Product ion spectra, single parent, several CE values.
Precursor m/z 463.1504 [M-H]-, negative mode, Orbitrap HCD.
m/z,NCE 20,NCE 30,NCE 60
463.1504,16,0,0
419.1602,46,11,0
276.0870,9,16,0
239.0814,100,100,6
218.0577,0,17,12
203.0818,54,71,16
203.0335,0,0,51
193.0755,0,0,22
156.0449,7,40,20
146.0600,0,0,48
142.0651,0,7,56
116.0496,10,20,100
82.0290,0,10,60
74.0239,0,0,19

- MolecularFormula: C25H24N2O7
- Any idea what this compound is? EiM07-20344
- Putative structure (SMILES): c1cccc2[nH]cc(CC(NC(=O)Cc3c(C)c4c(OC)cc(OC)cc4oc3=O)C(=O)O)c12
